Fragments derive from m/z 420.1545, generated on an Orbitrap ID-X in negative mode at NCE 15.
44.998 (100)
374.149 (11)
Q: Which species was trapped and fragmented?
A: [M+HCOO]-
Q: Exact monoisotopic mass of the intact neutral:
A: 375.1570
Q: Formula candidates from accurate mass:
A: C15H32ClFNO2PS (-0.3 ppm), C17H21F4N3O2 (-1.8 ppm), C18H25F3NO2P (-3.2 ppm), C14H25N5O5S (-3.6 ppm); 43 CHNOPSFCl formulas within 5 ppm
Q: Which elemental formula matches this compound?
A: C17H21F4N3O2
Q: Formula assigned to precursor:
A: C18H22F4N3O4-
Q: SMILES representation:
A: CC(=O)NCC1CCN(C(=O)NCc2ccc(F)cc2C(F)(F)F)CC1
